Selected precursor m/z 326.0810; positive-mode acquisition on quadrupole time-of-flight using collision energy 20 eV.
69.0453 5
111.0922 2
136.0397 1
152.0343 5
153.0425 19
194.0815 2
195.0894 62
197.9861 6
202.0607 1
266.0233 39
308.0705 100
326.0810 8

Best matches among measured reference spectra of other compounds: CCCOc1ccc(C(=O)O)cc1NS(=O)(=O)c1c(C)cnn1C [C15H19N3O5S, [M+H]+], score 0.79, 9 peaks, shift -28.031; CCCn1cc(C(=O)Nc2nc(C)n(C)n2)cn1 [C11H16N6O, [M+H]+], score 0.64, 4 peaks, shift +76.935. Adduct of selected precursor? [M+H]+. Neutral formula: C13H15N3O5S. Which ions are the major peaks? 308.0705 C13H14N3O4S+; 266.0233 C10H8N3O4S+; 197.9861 C7H4NO4S+. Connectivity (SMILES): [nH]1ccnc1S(=O)(=O)Nc1cc(C(=O)O)ccc1OCCC. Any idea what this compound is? 3-(1H-imidazole-2-sulfonamido)-4-propoxybenzoic acid.
